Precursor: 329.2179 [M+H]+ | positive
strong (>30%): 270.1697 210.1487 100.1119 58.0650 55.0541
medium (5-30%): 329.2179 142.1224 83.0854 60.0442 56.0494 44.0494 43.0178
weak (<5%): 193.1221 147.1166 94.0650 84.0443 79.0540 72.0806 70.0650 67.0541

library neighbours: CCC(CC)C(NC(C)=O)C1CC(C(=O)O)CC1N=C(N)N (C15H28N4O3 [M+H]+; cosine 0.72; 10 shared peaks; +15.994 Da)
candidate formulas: C13H30F2N4OS (-0.7 ppm), C10H29ClN8O2 (+1.3 ppm), C15H28N4O4 (-1.3 ppm), C16H29FN4S (+2.8 ppm); 8 CHNOPSFCl formulas within 5 ppm
formula: C15H28N4O4
smiles: CCC(CC)C(NC(C)=O)C1C(N=C(N)N)CC(C(=O)O)C1O
name: Peramivir
instrument: Orbitrap ID-X, MSn scans merged into one pseudo-MS2
collision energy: merged NCE 20/30/40/60
